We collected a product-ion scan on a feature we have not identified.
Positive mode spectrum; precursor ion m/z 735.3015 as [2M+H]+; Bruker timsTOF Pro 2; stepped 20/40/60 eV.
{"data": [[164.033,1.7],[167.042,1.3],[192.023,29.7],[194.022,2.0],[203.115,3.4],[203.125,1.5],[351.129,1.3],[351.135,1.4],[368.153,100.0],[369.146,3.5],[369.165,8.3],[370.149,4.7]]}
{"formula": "C19H21N5OS", "smiles": "Cn1cc(-c2ncc(C(=O)N3CC(CN)C(c4ccccc4)C3)s2)cn1"}
